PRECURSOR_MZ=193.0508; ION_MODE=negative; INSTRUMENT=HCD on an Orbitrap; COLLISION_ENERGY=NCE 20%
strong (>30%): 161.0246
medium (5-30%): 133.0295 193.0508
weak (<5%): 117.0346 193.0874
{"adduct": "[M-H]-", "neutral_mass": "194.0579", "candidate_formulas": "C10H10O4 (+0.9 ppm), C8H12F2OS (+2.0 ppm)", "formula": "C10H10O4", "precursor_ion": "C10H9O4-", "fragments": "161.0246 C9H5O3-, 133.0295 C8H5O2-", "neutral_losses": "CH4O (methanol) to 161.0246", "class": "Cinnamic acids and derivatives", "np_class": "Shikimates and Phenylpropanoids; Phenylpropanoids (C6-C3); Cinnamic acids and derivatives", "smiles": "COC(=O)C=Cc1cc(O)ccc1O", "name": "Methyl 2,5-dihydroxycinnamate", "reported_from": "Murraya paniculata, Azadirachta indica"}
